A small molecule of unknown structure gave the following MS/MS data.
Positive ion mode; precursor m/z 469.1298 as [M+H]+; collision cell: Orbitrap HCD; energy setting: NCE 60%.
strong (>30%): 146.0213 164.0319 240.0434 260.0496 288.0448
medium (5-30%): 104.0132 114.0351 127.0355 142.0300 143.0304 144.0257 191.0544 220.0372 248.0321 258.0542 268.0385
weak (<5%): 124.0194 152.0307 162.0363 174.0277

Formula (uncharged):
C21H17F5N4O3
Candidate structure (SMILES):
CN1CCCn2c1cc(OCc1cc(F)c(Oc3ccc(C(F)(F)F)nc3)c(F)c1)nc2=O
Proper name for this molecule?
Lp-PLA2-IN-1
